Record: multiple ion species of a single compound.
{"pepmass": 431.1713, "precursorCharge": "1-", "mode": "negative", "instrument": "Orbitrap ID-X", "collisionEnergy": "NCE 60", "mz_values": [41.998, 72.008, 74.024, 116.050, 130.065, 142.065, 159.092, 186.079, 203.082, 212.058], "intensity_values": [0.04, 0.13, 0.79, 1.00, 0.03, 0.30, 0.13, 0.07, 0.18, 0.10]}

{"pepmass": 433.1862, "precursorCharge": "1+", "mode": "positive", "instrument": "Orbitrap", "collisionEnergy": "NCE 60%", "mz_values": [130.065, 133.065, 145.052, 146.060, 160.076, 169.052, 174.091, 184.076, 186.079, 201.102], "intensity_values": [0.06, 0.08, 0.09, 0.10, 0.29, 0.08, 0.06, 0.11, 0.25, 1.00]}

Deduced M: 432.1786 from 431.1713 as [M-H]-; 432.1789 from 433.1862 as [M+H]+.
- Which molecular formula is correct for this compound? C24H24N4O4
- What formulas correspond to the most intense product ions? from the [M+H]+ precursor, 201.102 C12H13N2O+, 186.079 C11H10N2O+, 184.076 C12H10NO+, 169.052 C11H7NO+, 160.076 C10H10NO+
- What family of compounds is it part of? Carboxylic acids and derivatives
- Molecular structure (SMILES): Cc1[nH]nc(-c2ccc(OC)cc2)c1CC(=O)NC(Cc1c[nH]c2ccccc12)C(=O)O
